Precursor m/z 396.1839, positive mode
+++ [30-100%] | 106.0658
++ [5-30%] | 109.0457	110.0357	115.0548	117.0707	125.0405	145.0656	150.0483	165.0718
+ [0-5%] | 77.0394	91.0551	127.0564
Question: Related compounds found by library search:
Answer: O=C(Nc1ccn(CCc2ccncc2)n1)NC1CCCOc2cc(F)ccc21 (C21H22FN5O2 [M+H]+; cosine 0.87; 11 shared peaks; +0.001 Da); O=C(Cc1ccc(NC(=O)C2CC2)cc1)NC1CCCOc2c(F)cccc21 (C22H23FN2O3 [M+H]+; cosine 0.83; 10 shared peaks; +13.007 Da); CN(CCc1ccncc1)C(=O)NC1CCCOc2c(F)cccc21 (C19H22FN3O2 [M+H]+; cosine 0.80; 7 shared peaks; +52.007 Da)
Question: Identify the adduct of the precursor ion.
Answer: [M+H]+
Question: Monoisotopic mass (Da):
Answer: 395.1758
Question: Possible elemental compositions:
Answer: C15H30ClN5O3S (+2.1 ppm), C21H22FN5O2 (+2.2 ppm), C19H32Cl2FNO2 (-7.1 ppm), C19H30N3O2PS (-7.6 ppm); 85 CHNOPSFCl formulas within 10 ppm
Question: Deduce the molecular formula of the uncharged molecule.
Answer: C21H22FN5O2
Question: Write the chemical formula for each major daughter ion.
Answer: 165.0718 C10H10FO+, 127.0564 C7H8FO+, 125.0405 C7H6FO+, 115.0548 C9H7+, 109.0457 C7H6F+
Question: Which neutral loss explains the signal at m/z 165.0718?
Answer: C11H13N5O
Question: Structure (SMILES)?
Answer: O=C(Nc1ccn(CCc2ccncc2)n1)NC1CCCOc2c(F)cccc21
Question: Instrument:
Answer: Bruker timsTOF Pro 2
Question: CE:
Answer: 60 eV
Question: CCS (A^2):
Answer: 183.0
